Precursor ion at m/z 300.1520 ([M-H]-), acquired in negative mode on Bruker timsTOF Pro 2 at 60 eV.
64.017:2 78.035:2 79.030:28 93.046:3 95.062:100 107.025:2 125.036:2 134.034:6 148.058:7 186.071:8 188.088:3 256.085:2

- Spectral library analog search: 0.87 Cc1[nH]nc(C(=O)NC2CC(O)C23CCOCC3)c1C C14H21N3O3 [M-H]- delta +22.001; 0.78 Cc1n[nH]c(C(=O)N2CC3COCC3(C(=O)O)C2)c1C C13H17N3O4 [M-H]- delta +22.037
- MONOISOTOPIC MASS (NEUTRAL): 301.1590
- Possible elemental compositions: C17H20FN3O (+0.8 ppm), C7H21F2N9S (-5.3 ppm), C7H24ClN9S (+9.6 ppm); 21 CHNOPSFCl formulas within 10 ppm
- Determine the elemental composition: C17H20FN3O
- Functional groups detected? amide, benzene ring, pyrazole, aryl fluoride
- Compound: N-{[1-(4-fluorophenyl)cyclobutyl]methyl}-4,5-dimethyl-1H-pyrazole-3-carboxamide
- What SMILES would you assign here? Cc1[nH]nc(C(=O)NCC2(c3ccc(F)cc3)CCC2)c1C
